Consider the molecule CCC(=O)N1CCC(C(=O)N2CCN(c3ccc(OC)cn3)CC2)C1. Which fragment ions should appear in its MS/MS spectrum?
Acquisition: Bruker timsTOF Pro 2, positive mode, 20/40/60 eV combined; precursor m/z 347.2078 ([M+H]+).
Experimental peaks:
# + (0-5%)
70.066 [C4H8N+] / 108.069 [C6H8N2+] / 125.070 [C6H9N2O+] / 162.079 [C9H10N2O+] / 178.099 [C9H12N3O+] / 192.114 [C10H14N3O+] / 206.129 [C11H16N3O+] / 262.156 [C14H20N3O2+] / 329.198 [C18H25N4O2+]
# ++ (5-30%)
98.061 [C5H8NO+] / 136.064 [C7H8N2O+] / 177.103 [C10H13N2O+] / 291.182 [C15H23N4O2+]
# +++ (30-100%)
151.087 [C8H11N2O+] / 194.129 [C10H16N3O+] / 347.209 [C18H27N4O3+]
CCS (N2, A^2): 177.2
